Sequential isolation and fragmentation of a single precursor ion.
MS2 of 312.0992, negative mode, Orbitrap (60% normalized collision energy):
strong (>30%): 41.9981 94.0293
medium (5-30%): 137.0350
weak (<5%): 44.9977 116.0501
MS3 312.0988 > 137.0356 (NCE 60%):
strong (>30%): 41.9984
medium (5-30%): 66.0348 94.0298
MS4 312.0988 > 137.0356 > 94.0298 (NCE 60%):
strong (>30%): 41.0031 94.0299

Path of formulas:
C16H14N3O4- -(C10H9NO2)-> C6H5N2O2- -(CHNO)-> C5H4NO-
What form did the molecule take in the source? [M+HCOO]-. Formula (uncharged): C15H13N3O2. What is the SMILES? O=C(NCc1cc2ccccc2[nH]1)c1cc[nH]c(=O)c1.
